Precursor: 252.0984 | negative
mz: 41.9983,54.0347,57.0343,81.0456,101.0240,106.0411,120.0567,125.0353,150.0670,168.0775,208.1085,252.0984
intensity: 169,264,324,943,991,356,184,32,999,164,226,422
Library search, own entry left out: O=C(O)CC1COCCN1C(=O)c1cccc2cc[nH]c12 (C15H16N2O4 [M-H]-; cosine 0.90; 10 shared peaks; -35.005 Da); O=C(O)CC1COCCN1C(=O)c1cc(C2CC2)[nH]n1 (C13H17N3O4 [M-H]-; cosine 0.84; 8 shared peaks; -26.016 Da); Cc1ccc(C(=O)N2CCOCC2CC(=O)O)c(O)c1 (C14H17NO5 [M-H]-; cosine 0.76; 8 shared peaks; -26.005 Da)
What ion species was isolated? [M-H]-
Which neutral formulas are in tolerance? C6H16ClN7O2 (+1.1 ppm), C11H15N3O4 (-2.3 ppm), C11H21ClFNS (-4.1 ppm), C11H18ClF2NO (+4.7 ppm); 6 CHNOPSFCl formulas within 5 ppm
Top-ranked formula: C11H15N3O4
Label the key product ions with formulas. 208.1085 C10H14N3O2-, 150.0670 C7H8N3O-, 120.0567 C6H6N3-, 106.0411 C5H4N3-, 101.0240 C4H5O3-, 81.0456 C4H5N2-, 57.0343 C3H5O-, 54.0347 C3H4N-
SMILES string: Cc1cn[nH]c1C(=O)N1CCOCC1CC(=O)O
Which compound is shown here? 2-[4-(4-methyl-1H-pyrazole-3-carbonyl)morpholin-3-yl]acetic acid
Which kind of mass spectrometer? Orbitrap ID-X, MSn scans merged into one pseudo-MS2
Which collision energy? NCE 20/30/40/60 merged
